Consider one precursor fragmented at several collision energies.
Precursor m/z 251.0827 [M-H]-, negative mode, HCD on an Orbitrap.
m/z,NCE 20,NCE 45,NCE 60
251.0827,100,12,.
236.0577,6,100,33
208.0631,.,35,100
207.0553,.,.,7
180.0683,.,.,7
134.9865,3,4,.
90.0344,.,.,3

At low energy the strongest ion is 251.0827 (C15H11N2O2-), but at high energy 208.0631 (C13H8N2O-) outgrows it.
1. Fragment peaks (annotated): 236.0577 C14H8N2O2-; 208.0631 C13H8N2O-
2. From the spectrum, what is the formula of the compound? C15H12N2O2
3. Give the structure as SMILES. c1ccc(-c2nc(=O)c3ccccc3[nH]2)cc1OC
